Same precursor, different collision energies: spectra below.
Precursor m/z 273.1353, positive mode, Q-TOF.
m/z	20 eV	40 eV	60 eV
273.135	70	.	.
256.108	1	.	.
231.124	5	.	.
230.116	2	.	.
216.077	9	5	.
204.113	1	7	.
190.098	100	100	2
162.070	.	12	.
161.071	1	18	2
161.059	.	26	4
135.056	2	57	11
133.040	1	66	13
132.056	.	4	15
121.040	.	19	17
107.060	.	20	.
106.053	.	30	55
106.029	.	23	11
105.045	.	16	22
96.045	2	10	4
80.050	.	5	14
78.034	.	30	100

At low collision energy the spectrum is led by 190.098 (C10H12N3O+); at high energy, 78.034 (C5H4N+) takes over.
Adduct	[M+H]+
Fragments	190.098 C10H12N3O+; 161.071 C9H9N2O+; 135.056 C7H7N2O+; 133.040 C7H5N2O+; 132.056 C7H6N3+; 121.040 C6H5N2O+; 107.060 C6H7N2+; 106.053 C6H6N2+
Formula	C14H16N4O2
Smiles	C=CCNC(=O)c1ccc(NCc2cc(C)on2)nc1
